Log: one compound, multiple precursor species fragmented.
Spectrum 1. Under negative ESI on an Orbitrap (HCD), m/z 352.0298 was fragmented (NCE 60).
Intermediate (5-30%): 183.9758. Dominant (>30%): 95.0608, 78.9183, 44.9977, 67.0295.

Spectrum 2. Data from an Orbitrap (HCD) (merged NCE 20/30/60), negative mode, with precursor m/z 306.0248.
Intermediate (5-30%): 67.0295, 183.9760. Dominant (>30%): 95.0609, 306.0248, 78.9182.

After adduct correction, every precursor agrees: 307.0316 from 352.0298 as [M+HCOO]-, 307.0321 from 306.0248 as [M-H]-.
{"formula": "C13H14BrN3O", "fragments": "from the [M+HCOO]- precursor, 95.0608 C5H7N2-; 78.9183 Br-; 67.0295 C3H3N2-", "smiles": "CCn1cc(C(=O)Nc2ccc(Br)c(C)c2)cn1"}
